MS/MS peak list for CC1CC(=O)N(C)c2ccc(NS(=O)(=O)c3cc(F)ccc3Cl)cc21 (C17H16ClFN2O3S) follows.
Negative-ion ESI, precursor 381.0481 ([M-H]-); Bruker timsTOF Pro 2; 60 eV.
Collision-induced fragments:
Strong, above 30% of base peak: 174.080
Medium, 5-30%: 128.991, 189.103, 223.069, 250.056, 251.063, 265.079, 287.040
CCS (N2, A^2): 184.4
